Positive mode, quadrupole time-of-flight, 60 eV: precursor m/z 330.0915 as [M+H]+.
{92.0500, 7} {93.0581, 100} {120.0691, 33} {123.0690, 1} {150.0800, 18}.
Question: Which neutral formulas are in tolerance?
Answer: C16H15N3O3S (+2.5 ppm), C13H14ClF2N5O (-3.9 ppm), C16H15F4NS (-5.8 ppm), C11H15F4N3O2S (+6.4 ppm), C14H14F3N3OS (+9.9 ppm); 72 CHNOPSFCl formulas within 10 ppm
Question: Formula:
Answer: C16H15N3O3S
Question: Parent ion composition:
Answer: C16H16N3O3S+
Question: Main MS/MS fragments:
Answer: 150.0800 C8H10N2O+, 120.0691 C7H8N2+, 93.0581 C6H7N+, 92.0500 C6H6N+
Question: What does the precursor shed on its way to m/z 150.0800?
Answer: C8H6NO2S
Question: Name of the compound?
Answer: 5-cyano-2-methyl-N-{5H,7H,8H-pyrano[4,3-b]pyridin-3-yl}benzene-1-sulfonamide
Question: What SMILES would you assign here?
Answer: Cc1ccc(C#N)cc1S(=O)(=O)Nc1cnc2c(c1)COCC2
